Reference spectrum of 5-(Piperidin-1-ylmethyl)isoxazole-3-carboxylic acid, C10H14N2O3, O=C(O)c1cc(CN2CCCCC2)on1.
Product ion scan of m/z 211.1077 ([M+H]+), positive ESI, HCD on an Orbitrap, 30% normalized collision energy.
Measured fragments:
>30%: m/z 98.096 [C6H12N+]
5-30%: m/z 211.108 [C10H15N2O3+] 167.118 [C9H15N2O+] 84.081 [C5H10N+]
<5%: m/z 166.110 [C9H14N2O+] 127.099 126.019 [C5H4NO3+] 124.112 86.096 [C5H12N+] 85.089 [C5H11N+] 82.029 [C4H4NO+]
